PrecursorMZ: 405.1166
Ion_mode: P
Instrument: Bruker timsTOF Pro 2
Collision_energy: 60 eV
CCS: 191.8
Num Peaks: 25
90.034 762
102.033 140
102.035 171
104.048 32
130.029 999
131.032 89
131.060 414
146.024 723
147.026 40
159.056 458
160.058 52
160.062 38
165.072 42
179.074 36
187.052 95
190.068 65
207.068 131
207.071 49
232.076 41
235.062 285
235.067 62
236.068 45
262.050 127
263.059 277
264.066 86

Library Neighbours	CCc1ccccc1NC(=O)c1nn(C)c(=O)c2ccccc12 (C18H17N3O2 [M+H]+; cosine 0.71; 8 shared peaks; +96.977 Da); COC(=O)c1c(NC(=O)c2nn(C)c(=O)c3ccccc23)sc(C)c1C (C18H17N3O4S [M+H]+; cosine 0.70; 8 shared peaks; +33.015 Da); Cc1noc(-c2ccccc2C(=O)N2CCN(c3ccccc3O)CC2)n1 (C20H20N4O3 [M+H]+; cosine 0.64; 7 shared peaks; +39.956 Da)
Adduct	[M+H]+
Candidate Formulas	C19H15F3N4O3 (-0.7 ppm), C11H20ClF3N8OS (-7.0 ppm), C13H22F2N2O8S (+7.0 ppm), C13H23Cl2F5N2O2 (+9.0 ppm); 202 CHNOPSFCl formulas within 10 ppm
Formula	C19H15F3N4O3
Groups	amide, benzene ring, trifluoromethyl
Smiles	Cn1nc(C(=O)Nc2ccccc2C(=O)NCC(F)(F)F)c2ccccc2c1=O
